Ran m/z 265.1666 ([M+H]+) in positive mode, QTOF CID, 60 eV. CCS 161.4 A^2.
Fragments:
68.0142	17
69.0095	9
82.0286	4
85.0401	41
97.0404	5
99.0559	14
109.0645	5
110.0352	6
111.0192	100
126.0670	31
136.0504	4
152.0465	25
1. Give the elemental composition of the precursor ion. C13H21N4O2+
2. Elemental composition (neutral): C13H20N4O2
3. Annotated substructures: methoxy, urea, pyrimidine
4. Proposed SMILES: CCCN(CC1CC1)C(=O)Nc1cc(OC)ncn1
